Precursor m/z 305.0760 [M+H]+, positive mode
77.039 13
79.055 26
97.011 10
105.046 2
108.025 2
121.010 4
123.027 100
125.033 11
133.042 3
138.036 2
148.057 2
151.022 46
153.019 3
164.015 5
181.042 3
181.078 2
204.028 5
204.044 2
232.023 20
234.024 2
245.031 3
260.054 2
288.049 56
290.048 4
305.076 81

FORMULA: C15H13FN2O2S
PRECURSOR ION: C15H14FN2O2S+
FRAGMENTS: 288.049 C15H11FNO2S+, 232.023 C12H7FNOS+, 77.039 C6H5+
NEUTRAL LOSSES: H3N (ammonia) to 288.049
RDBE: 10
SMILES: s1ccc(C2CC2)c1C(=O)Nc1ccc(F)c(C(N)=O)c1
INSTRUMENT: Bruker timsTOF Pro 2
COLLISION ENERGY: 20/40/60 eV combined
CCS: 165.5
